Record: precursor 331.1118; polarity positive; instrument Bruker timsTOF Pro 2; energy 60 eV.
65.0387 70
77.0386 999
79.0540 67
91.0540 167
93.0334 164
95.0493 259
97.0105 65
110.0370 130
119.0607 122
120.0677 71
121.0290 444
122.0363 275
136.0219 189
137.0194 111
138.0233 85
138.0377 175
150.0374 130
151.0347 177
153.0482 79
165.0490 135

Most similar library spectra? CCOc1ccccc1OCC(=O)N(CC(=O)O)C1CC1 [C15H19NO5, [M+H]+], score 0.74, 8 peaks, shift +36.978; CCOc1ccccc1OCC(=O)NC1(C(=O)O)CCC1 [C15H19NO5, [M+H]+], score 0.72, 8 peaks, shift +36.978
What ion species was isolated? [M+H]+
Possible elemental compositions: C11H17F3N2O6 (+2.0 ppm), C17H18N2O3S (+2.2 ppm), C12H25Cl2N2O2P (+4.4 ppm), C9H17ClF2N6O3 (+8.0 ppm), C14H19F5OS (-9.6 ppm); 74 CHNOPSFCl formulas within 10 ppm
Which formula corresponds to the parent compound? C17H18N2O3S
For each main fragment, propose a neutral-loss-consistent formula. 151.0347 C7H7N2S+, 138.0377 C7H8NS+, 136.0219 C7H6NS+, 122.0363 C7H6O2+, 121.0290 C7H5O2+, 95.0493 C6H7O+, 91.0540 C7H7+, 77.0386 C6H5+
Which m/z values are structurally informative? 77.0386 = phenyl
Resolved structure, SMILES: CCOc1ccccc1OCC(=O)Nc1sc(C)c(C)c1C#N
